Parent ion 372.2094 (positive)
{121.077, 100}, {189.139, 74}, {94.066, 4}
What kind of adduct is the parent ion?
[M+H]+
Monoisotopic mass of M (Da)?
371.2009
Which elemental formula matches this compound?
C21H26FN3O2
Translate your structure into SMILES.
COc1ccc(CC(=O)NC2CCCc3cn(C4CCCC4)nc32)cc1F
Which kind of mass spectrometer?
Bruker timsTOF Pro 2
CE:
40 eV
CCS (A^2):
192.0
